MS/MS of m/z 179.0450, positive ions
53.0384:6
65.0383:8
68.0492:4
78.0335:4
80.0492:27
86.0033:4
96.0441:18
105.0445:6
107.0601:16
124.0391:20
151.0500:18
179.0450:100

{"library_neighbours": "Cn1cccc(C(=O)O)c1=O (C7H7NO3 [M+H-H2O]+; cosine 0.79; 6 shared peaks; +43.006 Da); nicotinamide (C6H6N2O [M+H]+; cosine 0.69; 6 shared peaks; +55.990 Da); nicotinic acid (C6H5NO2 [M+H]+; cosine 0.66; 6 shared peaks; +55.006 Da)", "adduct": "[M+H]+", "formula": "C8H6N2O3", "fragments": "151.0500 C7H7N2O2+, 107.0601 C6H7N2+, 105.0445 C6H5N2+", "smiles": "O=C(O)c1ccc2[nH][nH]c(=O)c2c1", "instrument": "Orbitrap ID-X", "collision_energy": "stepped or merged NCE 20/45/60"}
